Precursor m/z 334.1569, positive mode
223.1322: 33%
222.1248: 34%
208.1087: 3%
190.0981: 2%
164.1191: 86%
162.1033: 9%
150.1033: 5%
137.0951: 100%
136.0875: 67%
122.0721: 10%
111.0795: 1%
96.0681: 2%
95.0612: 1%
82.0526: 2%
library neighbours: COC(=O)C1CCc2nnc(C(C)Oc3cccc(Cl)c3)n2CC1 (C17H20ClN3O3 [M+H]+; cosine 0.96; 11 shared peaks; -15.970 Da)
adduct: [M+H]+
formula: C17H20FN3O3
fragments: 136.0875 C7H10N3+
name: methyl 3-[1-(4-fluorophenoxy)ethyl]-5H,6H,7H,8H,9H-[1,2,4]triazolo[4,3-a]azepine-7-carboxylate
smiles: COC(=O)C1CCc2nnc(C(C)Oc3ccc(F)cc3)n2CC1
instrument: Bruker timsTOF Pro 2
collision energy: 40 eV
ccs: 178.3
